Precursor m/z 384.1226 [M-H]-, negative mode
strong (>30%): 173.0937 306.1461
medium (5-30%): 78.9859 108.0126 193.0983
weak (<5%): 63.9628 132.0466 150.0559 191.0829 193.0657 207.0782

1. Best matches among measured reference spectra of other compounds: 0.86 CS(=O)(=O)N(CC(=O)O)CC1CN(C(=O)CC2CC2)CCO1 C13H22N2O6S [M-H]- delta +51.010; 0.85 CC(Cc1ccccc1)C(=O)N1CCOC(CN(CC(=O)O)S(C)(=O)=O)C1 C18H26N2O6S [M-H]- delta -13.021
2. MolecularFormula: C16H23N3O6S
3. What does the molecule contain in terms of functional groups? carboxylic acid, amide, sulfonamide, pyridine, morpholine
4. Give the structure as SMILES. c1cc(CCC(=O)N2CCOC(CN(CC(=O)O)S(C)(=O)=O)C2)ccn1
5. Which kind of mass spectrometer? Bruker timsTOF Pro 2
6. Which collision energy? 40 eV
7. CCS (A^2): 184.5
